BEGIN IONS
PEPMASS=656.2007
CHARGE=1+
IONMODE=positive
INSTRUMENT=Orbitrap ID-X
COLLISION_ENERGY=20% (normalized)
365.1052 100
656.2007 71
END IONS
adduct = [M+Na]+
formula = C23H39NO19
fragments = 365.1052 C12H22NaO11+
rdbe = 5
name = 3'-Sialyllactose
smiles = CC(=O)NC1C(O)CC(OC2C(O)C(CO)OC(OC(C(O)CO)C(O)C(O)C=O)C2O)(C(=O)O)OC1C(O)C(O)CO
